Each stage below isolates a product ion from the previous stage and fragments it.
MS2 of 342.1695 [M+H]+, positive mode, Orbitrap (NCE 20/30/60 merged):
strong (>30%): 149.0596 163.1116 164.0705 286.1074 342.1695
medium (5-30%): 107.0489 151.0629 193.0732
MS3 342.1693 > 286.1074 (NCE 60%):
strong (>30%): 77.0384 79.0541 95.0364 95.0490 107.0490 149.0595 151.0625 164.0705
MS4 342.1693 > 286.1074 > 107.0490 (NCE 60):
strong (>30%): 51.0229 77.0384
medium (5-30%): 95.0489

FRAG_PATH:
C20H24NO4+ -(C4H8)-> C16H16NO4+ -(C9H9NO3)-> C7H7O+
1. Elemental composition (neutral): C20H23NO4
2. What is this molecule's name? 2-(4-sec-butylphenoxy)-N-(2,3-dihydro-1,4-benzodioxin-6-yl)acetamide
3. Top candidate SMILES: CCC(C)c1ccc(OCC(=O)Nc2ccc3c(c2)OCCO3)cc1
